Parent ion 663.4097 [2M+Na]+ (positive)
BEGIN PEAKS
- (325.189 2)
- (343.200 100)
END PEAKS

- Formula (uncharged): C18H28N2O3
- Sum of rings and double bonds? 6
- Instrument: Bruker timsTOF Pro 2
- CE: 60 eV
- Collision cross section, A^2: 256.3
